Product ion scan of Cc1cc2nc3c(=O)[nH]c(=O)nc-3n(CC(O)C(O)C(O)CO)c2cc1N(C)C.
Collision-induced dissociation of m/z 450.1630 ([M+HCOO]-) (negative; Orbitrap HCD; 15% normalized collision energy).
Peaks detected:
59.0133(27)|71.0133(4)|89.0238(21)|101.0239(58)|119.0345(100)|284.1152(94)|286.1309(72)|344.1366(7)|404.1585(5)
